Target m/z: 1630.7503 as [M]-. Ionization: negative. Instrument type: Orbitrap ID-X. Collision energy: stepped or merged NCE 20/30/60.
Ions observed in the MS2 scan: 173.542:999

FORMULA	C82H103ClN18O16
RDBE	40
